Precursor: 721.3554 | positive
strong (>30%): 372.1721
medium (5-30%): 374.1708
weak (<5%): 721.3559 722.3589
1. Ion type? [2M+Na]+
2. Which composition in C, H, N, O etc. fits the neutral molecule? C18H27N3O2S
3. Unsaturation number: 7
4. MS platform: Bruker timsTOF Pro 2
5. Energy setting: stepped 20/40/60 eV
6. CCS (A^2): 269.1
